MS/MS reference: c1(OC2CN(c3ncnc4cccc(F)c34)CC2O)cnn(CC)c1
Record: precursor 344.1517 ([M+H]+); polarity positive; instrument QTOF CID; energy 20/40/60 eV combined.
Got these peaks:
216.0940 = 100
344.1526 = 89
176.0623 = 28
199.0670 = 20
189.0805 = 16
149.0514 = 6
169.0764 = 4
196.0874 = 4
232.0885 = 3
188.0632 = 3
147.0358 = 2
164.0625 = 2
